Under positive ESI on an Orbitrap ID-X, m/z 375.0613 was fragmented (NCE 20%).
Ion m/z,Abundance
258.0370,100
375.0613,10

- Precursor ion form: [M+H]+
- Identify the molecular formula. C15H13F3N2O4S
- Structure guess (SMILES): O=S1(=O)CCN(C(=O)c2cc3cccc(C(F)(F)F)c3[nH]c2=O)CC1
- Known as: 4-[2-oxo-8-(trifluoromethyl)-1,2-dihydroquinoline-3-carbonyl]-1lambda6-thiomorpholine-1,1-dione
